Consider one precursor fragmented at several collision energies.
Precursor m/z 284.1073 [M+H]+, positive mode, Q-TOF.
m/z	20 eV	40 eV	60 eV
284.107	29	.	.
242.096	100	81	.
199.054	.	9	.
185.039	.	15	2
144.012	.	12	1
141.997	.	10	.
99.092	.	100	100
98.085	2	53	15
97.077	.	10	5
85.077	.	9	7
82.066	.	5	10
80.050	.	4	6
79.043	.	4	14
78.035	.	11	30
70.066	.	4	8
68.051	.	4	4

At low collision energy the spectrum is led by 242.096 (C10H16N3O2S+); at high energy, 99.092 (C5H11N2+) takes over.
Formula: C12H17N3O3S
Smiles: N1(C(C)=O)CCCN(S(=O)(=O)c2cccnc2)CC1
